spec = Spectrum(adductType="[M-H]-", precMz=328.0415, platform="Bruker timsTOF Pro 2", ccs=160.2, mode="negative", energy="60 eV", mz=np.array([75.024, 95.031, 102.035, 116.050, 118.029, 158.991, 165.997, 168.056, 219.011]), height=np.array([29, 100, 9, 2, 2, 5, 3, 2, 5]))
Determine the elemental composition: C12H12FN3O5S
Structure, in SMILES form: O=C(O)c1ccc(S(=O)(=O)Nc2cnn(CCO)c2)c(F)c1
Compound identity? 3-fluoro-4-{[1-(2-hydroxyethyl)-1H-pyrazol-4-yl]sulfamoyl}benzoic acid
